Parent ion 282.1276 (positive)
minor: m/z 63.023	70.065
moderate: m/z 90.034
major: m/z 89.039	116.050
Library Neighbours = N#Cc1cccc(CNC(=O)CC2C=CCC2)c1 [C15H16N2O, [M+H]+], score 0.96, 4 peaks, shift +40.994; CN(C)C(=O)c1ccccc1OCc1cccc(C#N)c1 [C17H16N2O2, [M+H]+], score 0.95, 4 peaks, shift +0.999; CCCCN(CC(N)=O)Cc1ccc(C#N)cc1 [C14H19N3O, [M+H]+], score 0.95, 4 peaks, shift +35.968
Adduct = [M+H]+
Formula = C13H19N3O2S
Fragments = 116.050 C8H6N+; 89.039 C7H5+
Smiles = CCCC(N)CNS(=O)(=O)c1cc(C#N)ccc1C
Instrument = Bruker timsTOF Pro 2
Collision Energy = 60 eV
Ccs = 173.3
